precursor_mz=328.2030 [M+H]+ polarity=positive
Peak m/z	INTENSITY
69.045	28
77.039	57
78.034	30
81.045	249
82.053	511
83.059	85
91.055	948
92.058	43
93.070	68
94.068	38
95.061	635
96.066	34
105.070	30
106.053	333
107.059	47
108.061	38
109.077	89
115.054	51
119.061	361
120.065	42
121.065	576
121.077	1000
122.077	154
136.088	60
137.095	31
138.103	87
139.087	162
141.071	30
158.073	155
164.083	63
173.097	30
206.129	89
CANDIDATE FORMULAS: C19H25N3O2 (+3.2 ppm), C13H27F2N3O4 (-3.8 ppm), C11H30ClN7S (-4.5 ppm), C14H23F2N7 (-7.9 ppm); 27 CHNOPSFCl formulas within 10 ppm
FORMULA: C19H25N3O2
PRECURSOR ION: C19H26N3O2+
FRAGMENTS: 121.077 C7H9N2+; 95.061 C5H7N2+; 91.055 C7H7+
DIAGNOSTIC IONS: 91.055 = benzyl/tropylium
SMILES: COc1ccccc1CC(C)CC(=O)NC1CCc2nccn2C1
NAME: N-{5H,6H,7H,8H-imidazo[1,2-a]pyridin-6-yl}-4-(2-methoxyphenyl)-3-methylbutanamide
INSTRUMENT: Bruker timsTOF Pro 2
COLLISION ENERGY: 60 eV
CCS: 176.9
